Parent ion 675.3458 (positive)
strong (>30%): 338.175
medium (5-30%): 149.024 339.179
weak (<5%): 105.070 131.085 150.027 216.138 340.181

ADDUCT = [2M+H]+
FORMULA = C21H23NO3
SMILES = Cc1ccc(CC2CCCN(C(=O)c3ccc4c(c3)OCO4)C2)cc1
INSTRUMENT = Bruker timsTOF Pro 2
COLLISION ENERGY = stepped 20/40/60 eV
CCS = 258.0
